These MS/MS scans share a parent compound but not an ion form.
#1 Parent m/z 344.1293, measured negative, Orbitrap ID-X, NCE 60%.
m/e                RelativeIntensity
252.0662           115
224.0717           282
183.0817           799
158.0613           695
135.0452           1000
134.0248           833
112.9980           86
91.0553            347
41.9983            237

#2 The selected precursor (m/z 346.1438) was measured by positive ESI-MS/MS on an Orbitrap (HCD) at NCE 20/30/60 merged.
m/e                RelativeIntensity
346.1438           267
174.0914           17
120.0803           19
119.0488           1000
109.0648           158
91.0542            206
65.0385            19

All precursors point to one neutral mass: 345.1366 from 344.1293 as [M-H]-; 345.1365 from 346.1438 as [M+H]+.
Formula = C22H19NO3
Fragments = from the [M-H]- precursor, 224.0717 C14H10NO2-; 183.0817 C13H11O-; 135.0452 C8H7O2-; 134.0248 C7H4NO2-; 91.0553 C7H7-
Smiles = Cc1cccc(C(=O)Nc2cccc(OC(=O)c3cccc(C)c3)c2)c1
